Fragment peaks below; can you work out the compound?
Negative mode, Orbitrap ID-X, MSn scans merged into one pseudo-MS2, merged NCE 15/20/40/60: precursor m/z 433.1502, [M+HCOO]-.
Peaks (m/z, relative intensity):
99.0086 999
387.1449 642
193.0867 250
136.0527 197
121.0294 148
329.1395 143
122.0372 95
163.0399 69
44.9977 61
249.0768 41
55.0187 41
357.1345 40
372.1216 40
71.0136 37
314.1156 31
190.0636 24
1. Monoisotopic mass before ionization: 388.1522
2. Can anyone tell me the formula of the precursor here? C22H25O9-
3. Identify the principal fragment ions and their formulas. 387.1449 C21H23O7-; 193.0867 C11H13O3-; 99.0086 C4H3O3-
4. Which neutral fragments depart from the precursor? CH2O2 (formic acid from the adduct) to 387.1449
5. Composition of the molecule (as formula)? C21H24O7
6. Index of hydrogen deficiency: 10
7. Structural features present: lactone, phenol, alcohol, methoxy, benzene ring
8. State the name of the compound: Trachelogenin
9. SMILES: COc1cc(CC2(O)C(=O)OCC2Cc2ccc(OC)c(OC)c2)ccc1O
